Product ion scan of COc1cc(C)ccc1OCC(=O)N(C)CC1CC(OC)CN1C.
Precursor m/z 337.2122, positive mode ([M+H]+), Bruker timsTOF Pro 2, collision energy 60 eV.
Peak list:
strong (>30%): 82.066 [C5H8N+]
medium (5-30%): 80.050 [C5H6N+] 81.058 [C5H7N+] 94.066 [C6H8N+] 96.081 [C6H10N+] 114.092 [C6H12NO+] 128.108 [C7H14NO+] 135.045 [C8H7O2+] 136.052 [C8H8O2+]
weak (<5%): 67.043 [C4H5N+] 68.050 [C4H6N+] 77.039 [C6H5+] 79.055 [C6H7+] 84.082 [C5H10N+] 91.055 [C7H7+] 100.076 [C5H10NO+]
Ion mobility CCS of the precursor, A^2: 180.9
